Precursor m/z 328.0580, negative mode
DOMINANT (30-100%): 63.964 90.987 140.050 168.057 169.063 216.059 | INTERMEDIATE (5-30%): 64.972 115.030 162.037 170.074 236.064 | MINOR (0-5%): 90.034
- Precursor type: [M-H]-
- What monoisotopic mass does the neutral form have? 329.0646
- Candidate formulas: C9H17Cl2N5O4 (-1.5 ppm), C13H13F2N3O3S (+2.2 ppm), C9H12FN9S2 (+3.5 ppm), C14H14F2NO4P (+7.4 ppm), C14H12N5O3P (-7.6 ppm); 82 CHNOPSFCl formulas within 10 ppm
- Elemental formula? C13H13F2N3O3S
- What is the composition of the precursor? C13H12F2N3O3S-
- Exercise: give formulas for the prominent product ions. 168.057 C10H6N3-, 90.987 C2H3O2S-, 63.964 O2S-
- Substructure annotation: sulfone; benzene ring
- In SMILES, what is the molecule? O=S1(=O)CCc2nnc(-c3cccc(OC(F)F)c3)n2CC1
- Which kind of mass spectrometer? Bruker timsTOF Pro 2
- Which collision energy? 60 eV
- CCS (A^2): 171.4
